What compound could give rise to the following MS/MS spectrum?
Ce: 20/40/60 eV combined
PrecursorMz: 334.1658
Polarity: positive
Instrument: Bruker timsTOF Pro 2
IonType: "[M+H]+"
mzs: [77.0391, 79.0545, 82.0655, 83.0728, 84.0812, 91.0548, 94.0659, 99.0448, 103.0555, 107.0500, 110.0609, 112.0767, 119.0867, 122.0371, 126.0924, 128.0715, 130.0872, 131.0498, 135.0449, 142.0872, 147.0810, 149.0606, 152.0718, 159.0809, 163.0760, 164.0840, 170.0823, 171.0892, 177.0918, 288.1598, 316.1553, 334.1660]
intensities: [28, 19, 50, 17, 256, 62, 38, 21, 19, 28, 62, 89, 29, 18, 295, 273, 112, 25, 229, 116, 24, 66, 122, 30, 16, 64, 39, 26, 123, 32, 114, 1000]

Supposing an [M+H]+ ion, M works out to 334.1658 - 1.0073 = 333.1585 Da.
Candidates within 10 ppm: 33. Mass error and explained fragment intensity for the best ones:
C11H23N7O3S +0.6 ppm, 96%
C18H23NO5 +2.7 ppm, 100%
C16H25F2NO2S +3.4 ppm, 98%
C12H24N5O4P +5.8 ppm, 99%
C11H20FN7O4 +7.3 ppm, 98%
In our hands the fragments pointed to C18H23NO5: +2.7 ppm, RDBE 8.
Which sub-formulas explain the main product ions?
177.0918 C11H13O2+, loss of C7H11NO3
152.0718 C8H10NO2+, loss of C10H14O3
142.0872 C7H12NO2+, loss of C11H12O3
135.0449 C8H7O2+, loss of C10H17NO3
128.0715 C6H10NO2+, loss of C12H14O3
126.0924 C7H12NO+, loss of C11H12O4
84.0812 C5H10N+, loss of C13H14O5; tetrahydropyridinium (piperidine type)
Annotated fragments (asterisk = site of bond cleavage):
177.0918 *COc1cccc2c1OC(C)(C)C2
152.0718 *CC(=O)N1CCCC(C(*)=O)C1
142.0872 *OCC(=O)N1CCCC(*)C1
128.0715 *N1CCCC(C(=O)O)C1
Record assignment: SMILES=CC1(C)Cc2cccc(OCC(=O)N3CCCC(C(=O)O)C3)c2O1; formula=C18H23NO5
